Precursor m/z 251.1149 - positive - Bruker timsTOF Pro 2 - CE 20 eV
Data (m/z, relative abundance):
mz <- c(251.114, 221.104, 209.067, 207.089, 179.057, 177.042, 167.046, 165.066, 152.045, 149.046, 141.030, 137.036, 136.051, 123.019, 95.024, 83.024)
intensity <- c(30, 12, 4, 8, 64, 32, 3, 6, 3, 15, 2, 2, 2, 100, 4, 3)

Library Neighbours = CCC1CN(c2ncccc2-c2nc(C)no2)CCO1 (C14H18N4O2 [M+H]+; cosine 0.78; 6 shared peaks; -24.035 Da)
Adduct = [M+H]+
Formula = C11H14N4O3
Smiles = CCCn1nc(-c2nc(COC)no2)ccc1=O
